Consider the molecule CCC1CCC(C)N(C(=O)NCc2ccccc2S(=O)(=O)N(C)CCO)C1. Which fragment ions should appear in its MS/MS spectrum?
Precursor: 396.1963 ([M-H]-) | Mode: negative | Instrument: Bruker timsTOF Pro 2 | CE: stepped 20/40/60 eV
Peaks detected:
tall [> 30 %] at m/z 138.0231 [C3H8NO3S-],323.1450 [C16H23N2O3S-],396.1960 [C19H30N3O4S-].
medium [5–30 %] at m/z 104.0499 [C7H6N-],104.0523,120.0107,120.0139 [C3H6NO2S-],132.0497,138.0199,138.0286,196.0075 [C8H6NO3S-],259.1784,269.0666,332.2313,352.1676.
Collision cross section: 191.2
